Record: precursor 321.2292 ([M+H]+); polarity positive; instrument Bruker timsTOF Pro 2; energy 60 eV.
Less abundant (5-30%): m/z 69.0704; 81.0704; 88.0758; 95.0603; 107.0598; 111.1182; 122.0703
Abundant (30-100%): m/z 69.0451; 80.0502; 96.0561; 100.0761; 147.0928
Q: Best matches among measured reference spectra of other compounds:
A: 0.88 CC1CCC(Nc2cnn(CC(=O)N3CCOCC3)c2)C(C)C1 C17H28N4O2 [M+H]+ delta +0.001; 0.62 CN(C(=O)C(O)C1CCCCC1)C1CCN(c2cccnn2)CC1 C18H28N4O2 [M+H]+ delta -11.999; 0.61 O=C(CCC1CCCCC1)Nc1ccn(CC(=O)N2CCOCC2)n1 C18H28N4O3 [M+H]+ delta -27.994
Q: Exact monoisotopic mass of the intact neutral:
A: 320.2212
Q: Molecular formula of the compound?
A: C17H28N4O2
Q: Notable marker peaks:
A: 100.0761 = methylene-morpholinium
Q: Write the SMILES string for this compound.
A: c1(NC2CCCC(C)C2C)cnn(CC(=O)N2CCOCC2)c1
